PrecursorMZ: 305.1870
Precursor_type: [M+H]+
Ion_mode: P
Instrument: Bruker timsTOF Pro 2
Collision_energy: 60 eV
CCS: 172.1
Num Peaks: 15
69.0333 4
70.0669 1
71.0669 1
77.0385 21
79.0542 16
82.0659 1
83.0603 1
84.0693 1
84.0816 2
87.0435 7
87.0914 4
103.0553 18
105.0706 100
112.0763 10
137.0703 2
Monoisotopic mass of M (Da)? 304.1787. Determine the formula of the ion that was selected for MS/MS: C17H25N2O3+. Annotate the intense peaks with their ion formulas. 112.0763 C6H10NO+, 105.0706 C8H9+, 103.0553 C8H7+, 87.0914 C4H11N2+, 87.0435 C4H7O2+, 79.0542 C6H7+, 77.0385 C6H5+, 69.0333 C4H5O+. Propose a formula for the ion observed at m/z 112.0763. C6H10NO+. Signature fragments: 77.0385 = phenyl. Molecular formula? C17H24N2O3. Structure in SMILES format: Cc1ccccc1CC(=O)N1CCN(CCCC(=O)O)CC1.
